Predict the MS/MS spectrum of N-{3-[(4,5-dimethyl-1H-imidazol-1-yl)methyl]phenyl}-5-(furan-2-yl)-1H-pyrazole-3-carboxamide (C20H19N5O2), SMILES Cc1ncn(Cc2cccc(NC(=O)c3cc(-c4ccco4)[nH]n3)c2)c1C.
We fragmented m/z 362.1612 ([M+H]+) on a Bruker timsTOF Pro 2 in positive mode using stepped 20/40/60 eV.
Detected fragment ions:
362.161	999
266.093	317
145.077	231
238.097	173
211.087	165
239.086	116
195.085	107
173.071	101
210.101	100
223.075	98
224.063	74
